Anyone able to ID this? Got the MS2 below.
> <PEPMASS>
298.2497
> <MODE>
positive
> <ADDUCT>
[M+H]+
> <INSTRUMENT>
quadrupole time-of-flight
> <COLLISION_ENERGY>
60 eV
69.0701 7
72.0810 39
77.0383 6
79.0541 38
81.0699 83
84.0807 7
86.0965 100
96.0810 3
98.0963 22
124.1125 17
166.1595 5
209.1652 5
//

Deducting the [M+H]+ adduct from the precursor gives 298.2497 - 1.0073 = 297.2424 Da.
How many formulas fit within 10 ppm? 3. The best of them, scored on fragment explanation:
C16H31N3O2 +2.7 ppm, 98%
C9H28FN9O +7.9 ppm, 43%
C11H29F2N7 -9.5 ppm, 42%
Annotation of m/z 166.1595 as C11H20N+ requires C16H31N3O2; C9H28FN9O cannot supply it.
Going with C16H31N3O2 here - most fragments fit it, +2.7 ppm off, RDBE 3.
Subformula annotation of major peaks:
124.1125 C8H14N+, loss of C8H18N2O2
98.0963 C6H12N+, loss of C10H20N2O2
86.0965 C5H12N+, loss of C11H20N2O2
84.0807 C5H10N+, loss of C11H22N2O2; tetrahydropyridinium (piperidine type)
81.0699 C6H9+, loss of C10H23N3O2
79.0541 C6H7+, loss of C10H25N3O2
72.0810 C4H10N+, loss of C12H22N2O2
Annotated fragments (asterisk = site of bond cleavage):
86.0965 *N1CCCCC1
84.0807 *N1CCCCC1
81.0699 *C1CCC(*)CC1
79.0541 *C1CCC(*)CC1
Output: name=3-(2-hydroxy-2-methylpropyl)-1-[4-(piperidin-1-yl)cyclohexyl]urea; formula=C16H31N3O2; smiles=CC(C)(O)CNC(=O)NC1CCC(N2CCCCC2)CC1
